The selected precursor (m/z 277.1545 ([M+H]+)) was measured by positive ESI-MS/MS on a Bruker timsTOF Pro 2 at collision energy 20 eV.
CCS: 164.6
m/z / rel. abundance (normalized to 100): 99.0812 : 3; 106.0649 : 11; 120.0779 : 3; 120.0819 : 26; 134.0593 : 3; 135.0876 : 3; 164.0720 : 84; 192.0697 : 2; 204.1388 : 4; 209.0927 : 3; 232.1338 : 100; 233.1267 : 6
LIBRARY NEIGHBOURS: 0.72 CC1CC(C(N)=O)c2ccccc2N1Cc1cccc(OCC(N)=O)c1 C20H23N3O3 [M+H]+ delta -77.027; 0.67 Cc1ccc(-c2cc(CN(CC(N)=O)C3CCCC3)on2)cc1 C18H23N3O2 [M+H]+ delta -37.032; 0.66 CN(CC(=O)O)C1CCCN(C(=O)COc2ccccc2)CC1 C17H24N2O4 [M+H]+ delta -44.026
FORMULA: C15H20N2O3
NEUTRAL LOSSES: CH3NO (formamide (or NH3 + CO)) to 232.1338
NAME: 2-[2-(cyclopentyloxy)acetamido]-2-phenylacetamide
SMILES: NC(=O)C(NC(=O)COC1CCCC1)c1ccccc1
